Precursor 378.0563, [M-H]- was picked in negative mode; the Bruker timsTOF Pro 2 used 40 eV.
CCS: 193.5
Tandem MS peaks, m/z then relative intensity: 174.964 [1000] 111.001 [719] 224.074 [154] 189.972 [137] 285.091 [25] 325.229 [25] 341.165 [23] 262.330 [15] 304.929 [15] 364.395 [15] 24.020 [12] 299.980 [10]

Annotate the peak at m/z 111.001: C6H4Cl-. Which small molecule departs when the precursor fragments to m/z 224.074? C7H3ClO2. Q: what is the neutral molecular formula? C18H18ClNO4S. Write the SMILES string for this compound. O=C(O)C1(c2ccccc2)CCN(S(=O)(=O)c2cccc(Cl)c2)CC1.
